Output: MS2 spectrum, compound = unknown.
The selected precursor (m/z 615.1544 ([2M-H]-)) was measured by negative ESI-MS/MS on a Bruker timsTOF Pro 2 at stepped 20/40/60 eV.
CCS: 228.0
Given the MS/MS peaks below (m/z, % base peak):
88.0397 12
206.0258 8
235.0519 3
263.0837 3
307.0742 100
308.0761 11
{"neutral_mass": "308.0806", "precursor_ion": "C24H29F6N4O4S2-", "fragments": "235.0519 C9H10F3N2S-, 206.0258 C8H7F3NS-, 88.0397 C3H6NO2-", "formula": "C12H15F3N2O2S", "rdbe": "5", "groups": "carboxylic acid, tertiary amine, piperidine, thiazole, trifluoromethyl", "smiles": "O=C(O)CCN1CCCC(c2nc(C(F)(F)F)cs2)C1", "name": "3-{3-[4-(trifluoromethyl)-1,3-thiazol-2-yl]piperidin-1-yl}propanoic acid"}
